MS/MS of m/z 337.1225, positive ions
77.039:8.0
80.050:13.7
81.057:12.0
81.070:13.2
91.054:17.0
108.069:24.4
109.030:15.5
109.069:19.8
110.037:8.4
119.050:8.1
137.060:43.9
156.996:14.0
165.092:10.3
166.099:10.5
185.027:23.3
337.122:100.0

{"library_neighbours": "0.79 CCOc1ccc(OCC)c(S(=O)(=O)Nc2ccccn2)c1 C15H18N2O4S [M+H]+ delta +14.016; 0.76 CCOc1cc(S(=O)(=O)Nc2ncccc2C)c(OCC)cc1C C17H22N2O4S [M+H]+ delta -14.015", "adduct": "[M+H]+", "candidate_formulas": "C14H14F2N6O2 (+1.8 ppm), C16H20N2O4S (+2.5 ppm), C22H15F3 (+7.8 ppm), C15H19F3O5 (-9.6 ppm); 79 CHNOPSFCl formulas within 10 ppm", "formula": "C16H20N2O4S", "diagnostic_ions": "77.039 = phenyl", "smiles": "CCOc1ccc(OCC)c(S(=O)(=O)Nc2cccc(C)n2)c1", "instrument": "Bruker timsTOF Pro 2", "collision_energy": "20/40/60 eV combined", "ccs": "176.9"}
